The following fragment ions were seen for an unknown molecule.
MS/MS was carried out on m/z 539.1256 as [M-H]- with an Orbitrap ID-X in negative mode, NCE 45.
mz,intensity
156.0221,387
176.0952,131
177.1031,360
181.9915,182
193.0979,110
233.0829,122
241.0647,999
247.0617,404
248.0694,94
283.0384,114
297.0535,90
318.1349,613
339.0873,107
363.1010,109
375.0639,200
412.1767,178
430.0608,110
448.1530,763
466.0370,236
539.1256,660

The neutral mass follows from [M-H]- as 539.1256 + 1.0073 = 540.1329 Da.
Accurate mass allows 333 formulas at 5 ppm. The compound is C25H25ClN6O4S (-3.3 ppm, 16 rings plus double bonds).
The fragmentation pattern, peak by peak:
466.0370 C21H13ClN5O4S-, loss of C4H11N
430.0608 C21H12N5O4S-, loss of C4H12ClN
233.0829 C14H9N4-, loss of C11H15ClN2O4S
181.9915 C7H4NO3S-, loss of C18H20ClN5O
177.1031 C10H13N2O-, loss of C15H11ClN4O3S
156.0221 C7H7ClNO-, loss of C18H17N5O3S
Possible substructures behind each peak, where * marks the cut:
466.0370 *Oc1ccc(Cl)c(Nc2nc3ccccc3nc2NS(=O)(=O)c2cccc(NC(*)=O)c2)c1
181.9915 *C(=O)Nc1cccc(S(*)(=O)=O)c1
177.1031 *c1cccc(NC(=O)C(C)(C)N)c1
156.0221 *Nc1cc(OC)ccc1Cl
Solution: Pilaralisib (C25H25ClN6O4S), SMILES COc1ccc(Cl)c(Nc2nc3ccccc3nc2NS(=O)(=O)c2cccc(NC(=O)C(C)(C)N)c2)c1.
Is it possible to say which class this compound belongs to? Amino acids, peptides, and analogues
